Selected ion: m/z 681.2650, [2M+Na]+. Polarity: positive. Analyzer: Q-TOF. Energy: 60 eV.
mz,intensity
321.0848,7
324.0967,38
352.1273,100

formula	C17H19N3O4
smiles	CNC(=O)c1cc(OC)ccc1NC(=O)c1coc(C2CCC2)n1
